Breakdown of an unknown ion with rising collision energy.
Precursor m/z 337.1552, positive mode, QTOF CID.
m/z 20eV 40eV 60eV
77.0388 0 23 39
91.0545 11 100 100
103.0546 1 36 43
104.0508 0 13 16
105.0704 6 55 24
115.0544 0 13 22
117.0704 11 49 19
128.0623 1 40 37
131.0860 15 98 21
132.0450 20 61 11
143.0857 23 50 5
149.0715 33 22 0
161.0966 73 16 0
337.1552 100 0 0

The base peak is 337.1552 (C20H21N2O3+) when the collision energy is low and 91.0545 (C7H7+) when it is high.
Adduct: [M+H]+
Fragments: 161.0966 C11H13O+; 149.0715 C8H9N2O+; 143.0857 C11H11+; 131.0860 C10H11+; 128.0623 C10H8+; 117.0704 C9H9+; 115.0544 C9H7+; 105.0704 C8H9+
Formula: C20H20N2O3
Smiles: c1ccc(OCc2noc(C3(c4ccccc4)CCOCC3)n2)cc1
Name: 3-(phenoxymethyl)-5-(4-phenyloxan-4-yl)-1,2,4-oxadiazole
